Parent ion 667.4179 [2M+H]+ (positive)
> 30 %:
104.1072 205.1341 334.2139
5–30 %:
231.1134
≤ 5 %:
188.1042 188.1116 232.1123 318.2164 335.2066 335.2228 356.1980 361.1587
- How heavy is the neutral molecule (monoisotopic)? 333.2052
- What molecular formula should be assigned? C18H27N3O3
- Precursor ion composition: C36H55N6O6+
- Peak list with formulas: 334.2139 C18H28N3O3+; 231.1134 C13H15N2O2+; 205.1341 C12H17N2O+; 104.1072 C5H14NO+
- Which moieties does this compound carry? amide; alcohol; urea; benzene ring; piperidine
- Suggested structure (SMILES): CC(C)C(CO)NC(=O)NC1CCN(C(=O)c2ccccc2)CC1
- Which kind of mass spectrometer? Bruker timsTOF Pro 2
- Energy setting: 40 eV
- Collision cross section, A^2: 250.8
